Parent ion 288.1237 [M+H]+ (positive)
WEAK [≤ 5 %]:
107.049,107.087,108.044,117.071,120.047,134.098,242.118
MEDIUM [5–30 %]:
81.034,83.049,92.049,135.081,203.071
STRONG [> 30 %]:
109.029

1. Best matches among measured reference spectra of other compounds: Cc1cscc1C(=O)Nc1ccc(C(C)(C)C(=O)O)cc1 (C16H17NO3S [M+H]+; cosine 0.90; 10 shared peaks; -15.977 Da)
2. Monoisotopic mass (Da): 287.1158
3. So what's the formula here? C16H17NO4
4. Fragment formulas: 135.081 C9H11O+, 120.047 C7H6NO+, 117.071 C9H9+, 109.029 C6H5O2+, 107.087 C8H11+, 92.049 C6H6N+, 83.049 C5H7O+, 81.034 C5H5O+
5. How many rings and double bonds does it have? 9
6. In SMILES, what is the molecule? Cc1cc(C(=O)Nc2ccc(C(C)(C)C(=O)O)cc2)co1
7. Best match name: 2-methyl-2-[4-(5-methylfuran-3-amido)phenyl]propanoic acid
8. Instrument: Bruker timsTOF Pro 2
9. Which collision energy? 40 eV
10. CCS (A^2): 174.5
